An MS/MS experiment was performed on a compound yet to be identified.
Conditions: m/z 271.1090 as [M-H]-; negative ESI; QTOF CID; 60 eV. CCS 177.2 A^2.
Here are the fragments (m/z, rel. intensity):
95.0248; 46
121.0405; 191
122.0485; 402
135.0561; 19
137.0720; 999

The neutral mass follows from [M-H]- as 271.1090 + 1.0073 = 272.1163 Da.
28 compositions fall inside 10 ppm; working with C15H16N2O3 (+0.7 ppm; RDBE 9).
Proposed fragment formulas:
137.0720 C7H9N2O-, loss of C8H6O2
122.0485 C6H6N2O-, loss of C9H9O2
121.0405 C6H5N2O-, loss of C9H10O2
95.0248 C4H3N2O-, loss of C11H12O2
Portions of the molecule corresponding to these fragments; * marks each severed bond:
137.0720 *n1cnc(C(C)C)cc1=O
95.0248 *c1cc(=O)n(*)cn1
The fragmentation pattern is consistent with c1cc(C(=O)O)ccc1Cn1cnc(C(C)C)cc1=O, formula C15H16N2O3.
